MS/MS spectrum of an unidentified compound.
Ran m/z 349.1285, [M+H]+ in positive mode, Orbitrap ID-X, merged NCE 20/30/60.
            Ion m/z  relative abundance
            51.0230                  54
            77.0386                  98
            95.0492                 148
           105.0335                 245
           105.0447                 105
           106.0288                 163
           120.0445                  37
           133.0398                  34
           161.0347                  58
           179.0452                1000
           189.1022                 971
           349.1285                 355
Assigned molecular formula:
C19H16N4O3
What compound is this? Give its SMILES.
c1ccc(-c2nc(C)c(C)o2)cc1NC(=O)c1cc(-c2ccco2)[nH]n1
